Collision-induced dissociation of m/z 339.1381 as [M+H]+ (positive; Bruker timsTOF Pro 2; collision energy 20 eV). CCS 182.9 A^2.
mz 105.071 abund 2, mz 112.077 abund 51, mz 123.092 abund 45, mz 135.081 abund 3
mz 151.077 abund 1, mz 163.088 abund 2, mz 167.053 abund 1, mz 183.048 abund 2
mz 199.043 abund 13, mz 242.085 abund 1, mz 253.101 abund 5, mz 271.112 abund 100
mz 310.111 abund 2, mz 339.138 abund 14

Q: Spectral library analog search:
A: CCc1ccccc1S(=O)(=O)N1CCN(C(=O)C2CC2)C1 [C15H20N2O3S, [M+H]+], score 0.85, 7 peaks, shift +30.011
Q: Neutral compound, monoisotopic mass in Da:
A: 338.1300
Q: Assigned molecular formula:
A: C16H22N2O4S
Q: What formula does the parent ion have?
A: C16H23N2O4S+
Q: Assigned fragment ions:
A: 271.112 C12H19N2O3S+; 253.101 C12H17N2O2S+; 199.043 C9H11O3S+; 123.092 C7H11N2+; 112.077 C6H10NO+
Q: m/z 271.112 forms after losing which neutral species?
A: C4H4O
Q: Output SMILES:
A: COc1c(C)cc(S(=O)(=O)N2CCN(C(=O)C3CC3)C2)cc1C
